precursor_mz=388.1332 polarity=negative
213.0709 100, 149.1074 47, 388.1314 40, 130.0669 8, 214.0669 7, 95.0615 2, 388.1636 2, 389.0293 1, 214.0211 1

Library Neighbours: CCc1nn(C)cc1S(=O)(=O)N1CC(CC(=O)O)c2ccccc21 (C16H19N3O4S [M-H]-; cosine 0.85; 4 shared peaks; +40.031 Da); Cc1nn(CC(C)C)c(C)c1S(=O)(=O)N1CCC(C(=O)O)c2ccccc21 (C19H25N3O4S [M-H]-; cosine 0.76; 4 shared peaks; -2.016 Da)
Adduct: [M-H]-
Candidate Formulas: C19H23N3O4S (-1.2 ppm), C14H26F2NO7P (-2.6 ppm), C19H26ClF2NOS (+3.4 ppm); 112 CHNOPSFCl formulas within 10 ppm
Formula: C19H23N3O4S
Fragments: 149.1074 C9H13N2-; 130.0669 C9H8N-
Smiles: CCc1nc(S(=O)(=O)N2Cc3ccccc3CC2C(=O)O)cn1CC1CC1
Instrument: Bruker timsTOF Pro 2
Collision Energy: stepped 20/40/60 eV
Ccs: 209.8
